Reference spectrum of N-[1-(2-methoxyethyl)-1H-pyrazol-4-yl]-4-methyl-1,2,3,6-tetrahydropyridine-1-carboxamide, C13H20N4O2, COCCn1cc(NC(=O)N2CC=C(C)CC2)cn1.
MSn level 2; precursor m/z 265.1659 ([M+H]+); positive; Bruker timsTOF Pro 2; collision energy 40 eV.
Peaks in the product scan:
<masses>81.0455 82.0657 93.0460 108.0322 108.0563 109.0405 110.0349 118.0407 136.0514 168.0771</masses>
<heights>15 4 7 3 9 27 4 3 100 43</heights>
<annotation>"C4H5N2+" "C5H8N+" "C5H5N2+" "C5H4N2O+" "C5H6N3+" "C5H5N2O+" "C4H4N3O+" "C6H4N3+" "C6H6N3O+" "C7H10N3O2+"</annotation>
Collision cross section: 168.0
